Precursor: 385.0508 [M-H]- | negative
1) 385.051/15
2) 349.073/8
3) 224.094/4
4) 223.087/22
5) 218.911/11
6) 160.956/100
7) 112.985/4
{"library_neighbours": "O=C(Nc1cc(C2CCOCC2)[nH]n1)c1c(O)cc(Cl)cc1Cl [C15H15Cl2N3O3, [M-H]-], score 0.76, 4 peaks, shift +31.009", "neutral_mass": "386.0589", "candidate_formulas": "C10H13ClF6N4O3 (+0.1 ppm), C11H12ClFN10OS (-2.1 ppm), C20H16Cl2N2O2 (-2.1 ppm), C20H11N4O3P (+3.1 ppm), C16H17ClFN2O4P (-4.6 ppm); 112 CHNOPSFCl formulas within 5 ppm", "formula": "C20H16Cl2N2O2", "precursor_ion": "C20H15Cl2N2O2-", "fragments": "349.073 C20H14ClN2O2-; 223.087 C14H11N2O-; 160.956 C6H3Cl2O-", "groups": "amide; benzene ring; pyridine; aryl chloride", "smiles": "O=C(NCc1ccccn1)c1ccc(COc2cc(Cl)ccc2Cl)cc1", "name": "4-[(2,5-dichlorophenoxy)methyl]-N-(pyridin-2-ylmethyl)benzamide", "instrument": "Orbitrap ID-X", "collision_energy": "NCE 20"}
